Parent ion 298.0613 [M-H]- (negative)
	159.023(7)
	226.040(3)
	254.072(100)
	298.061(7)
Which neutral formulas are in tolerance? C10H13N5O4S (-0.8 ppm), C18H9N3O2 (-3.0 ppm), C17H14ClNO2 (-9.1 ppm); 48 CHNOPSFCl formulas within 10 ppm
Based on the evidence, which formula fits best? C10H13N5O4S
NEUTRAL_LOSSES: CO2 (carbon dioxide) to 254.072
What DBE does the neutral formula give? 7
What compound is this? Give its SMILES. CCn1nccc1S(=O)(=O)Nc1cnn(C)c1C(=O)O
Instrument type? Bruker timsTOF Pro 2
Which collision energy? 20 eV
Collision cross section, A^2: 168.2
